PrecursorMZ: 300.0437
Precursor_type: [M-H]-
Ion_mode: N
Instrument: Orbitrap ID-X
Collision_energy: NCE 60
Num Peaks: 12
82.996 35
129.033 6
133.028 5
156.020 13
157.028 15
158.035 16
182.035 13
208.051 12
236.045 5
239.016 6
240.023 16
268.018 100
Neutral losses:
CH4O (methanol) to 268.018
Elemental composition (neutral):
C14H11N3O3S
Substructure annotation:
ketone, methoxy, carbamate, benzene ring, thiophene, imidazole
Assigned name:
nocodazole
Canonical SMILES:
c1(C(=O)c2cccs2)ccc2nc(NC(=O)OC)[nH]c2c1
